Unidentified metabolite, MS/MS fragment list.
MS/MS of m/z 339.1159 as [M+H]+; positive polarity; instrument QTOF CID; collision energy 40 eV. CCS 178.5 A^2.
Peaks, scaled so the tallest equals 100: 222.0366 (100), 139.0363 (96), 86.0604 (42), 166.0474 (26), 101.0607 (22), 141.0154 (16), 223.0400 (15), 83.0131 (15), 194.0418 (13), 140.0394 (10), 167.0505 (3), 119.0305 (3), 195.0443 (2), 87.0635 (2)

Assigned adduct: [M+H]+. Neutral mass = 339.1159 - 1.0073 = 338.1086 Da.
Formula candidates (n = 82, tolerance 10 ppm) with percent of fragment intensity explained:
C11H22N4O4S2 +1.1 ppm, 95%
C10H20FN6O2PS -1.1 ppm, 95%
C16H16F2N2O4 +2.4 ppm, 99%
C12H21ClFN4O2P +3.4 ppm, 94%
C12H15FN8OS +3.7 ppm, 93%
Assigned: C16H16F2N2O4; ppm error +2.4; rings + double bonds 9.
Peak-by-peak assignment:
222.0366 C11H6F2NO2+, loss of C5H11NO2
194.0418 C10H6F2NO+, loss of C6H11NO3
166.0474 C9H6F2N+, loss of C7H11NO4
101.0607 C5H9O2+, loss of C11H8F2N2O2
86.0604 C4H8NO+, loss of C12H9F2NO3
83.0131 C4H3O2+, loss of C12H14F2N2O2
Final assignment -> methyl 4-{2-[2-(3,4-difluorophenyl)-1,3-oxazol-4-yl]acetamido}butanoate, C16H16F2N2O4, c1cc(F)c(F)cc1-c1nc(CC(=O)NCCCC(=O)OC)co1
